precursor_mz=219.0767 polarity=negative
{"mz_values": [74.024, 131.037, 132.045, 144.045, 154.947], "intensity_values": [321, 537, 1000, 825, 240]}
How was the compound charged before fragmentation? [M-H]-
Deduce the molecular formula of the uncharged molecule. C11H12N2O3
Formula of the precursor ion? C11H11N2O3-
Which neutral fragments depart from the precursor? C2H5NO2 (glycine) to 144.045
Q: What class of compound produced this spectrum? Tryptamines and derivatives
Identify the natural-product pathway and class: Amino acids and Peptides; Small peptides
Contained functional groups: carboxylic acid; phenol; primary amine; benzene ring; indole
Inferred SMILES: NC(Cc1c[nH]c2ccc(O)cc12)C(=O)O
Name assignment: 5-hydroxy-L-tryptophan
From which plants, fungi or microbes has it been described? Homo sapiens
Instrument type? Orbitrap ID-X
Which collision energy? 60% (normalized)
